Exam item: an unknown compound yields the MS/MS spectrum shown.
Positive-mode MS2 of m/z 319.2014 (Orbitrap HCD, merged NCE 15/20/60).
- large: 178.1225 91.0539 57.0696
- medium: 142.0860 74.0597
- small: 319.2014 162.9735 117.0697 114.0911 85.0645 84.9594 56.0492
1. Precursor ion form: [M+H]+
2. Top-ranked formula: C18H26N2O3
3. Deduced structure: CC(C)(C)C(=O)NCC(=O)N1CCOC(Cc2ccccc2)C1
